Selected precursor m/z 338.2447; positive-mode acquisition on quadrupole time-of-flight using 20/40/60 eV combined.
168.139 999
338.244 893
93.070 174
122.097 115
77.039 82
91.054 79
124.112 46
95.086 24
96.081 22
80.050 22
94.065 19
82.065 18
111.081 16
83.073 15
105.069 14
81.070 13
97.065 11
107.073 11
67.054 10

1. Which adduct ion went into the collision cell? [M+H]+
2. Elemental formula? C18H31N3O3
3. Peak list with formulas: 168.139 C10H18NO+; 122.097 C8H12N+; 93.070 C7H9+
4. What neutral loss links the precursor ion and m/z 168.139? C8H14N2O2
5. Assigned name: N-[1-(2-{2-ethoxy-6-azaspiro[3.4]octan-6-yl}acetyl)piperidin-3-yl]acetamide
6. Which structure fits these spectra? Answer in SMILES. C1C(OCC)CC12CCN(CC(=O)N1CCCC(NC(C)=O)C1)C2
